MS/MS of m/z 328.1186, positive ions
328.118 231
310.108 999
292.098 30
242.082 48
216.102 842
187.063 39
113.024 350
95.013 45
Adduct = [M+H]+
Neutral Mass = 327.1107
Formula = C18H17NO5
Smiles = O=C(O)C1(C(=O)Nc2ccc(Oc3cccc(OC)c3)cc2)CC1
Instrument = Bruker timsTOF Pro 2
Collision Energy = 20 eV
